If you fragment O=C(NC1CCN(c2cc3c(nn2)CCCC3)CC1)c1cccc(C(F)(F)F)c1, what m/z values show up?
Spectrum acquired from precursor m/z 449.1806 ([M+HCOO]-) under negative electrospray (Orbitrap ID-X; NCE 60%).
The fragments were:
[41.9980, 0.126];[44.9977, 0.402];[145.0263, 1.000];[189.0161, 0.049];[201.1139, 0.025];[257.1400, 0.033];[403.1745, 0.036]
